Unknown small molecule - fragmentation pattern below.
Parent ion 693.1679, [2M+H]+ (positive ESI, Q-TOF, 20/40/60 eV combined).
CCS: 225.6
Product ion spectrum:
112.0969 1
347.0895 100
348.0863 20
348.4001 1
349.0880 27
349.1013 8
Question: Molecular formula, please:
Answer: C14H14ClF3N4O
Question: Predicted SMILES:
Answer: FC(F)(F)c1nnc2n1CCN(CCOc1cccc(Cl)c1)C2
